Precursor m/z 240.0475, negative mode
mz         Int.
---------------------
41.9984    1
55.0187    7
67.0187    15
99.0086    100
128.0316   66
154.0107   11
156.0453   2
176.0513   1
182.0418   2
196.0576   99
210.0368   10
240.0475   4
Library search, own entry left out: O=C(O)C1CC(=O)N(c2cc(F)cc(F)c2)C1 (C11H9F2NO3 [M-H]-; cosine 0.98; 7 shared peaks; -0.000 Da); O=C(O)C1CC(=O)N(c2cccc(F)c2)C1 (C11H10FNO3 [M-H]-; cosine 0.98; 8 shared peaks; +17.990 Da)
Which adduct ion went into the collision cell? [M-H]-
From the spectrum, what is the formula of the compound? C11H9F2NO3
Which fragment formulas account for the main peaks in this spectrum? 196.0576 C10H8F2NO-, 154.0107 C7H2F2NO-, 128.0316 C6H4F2N-, 99.0086 C4H3O3-, 67.0187 C4H3O-
SMILES: O=C(O)C1CC(=O)N(c2ccc(F)c(F)c2)C1
Which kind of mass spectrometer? Orbitrap ID-X
Collision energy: 30% (normalized)
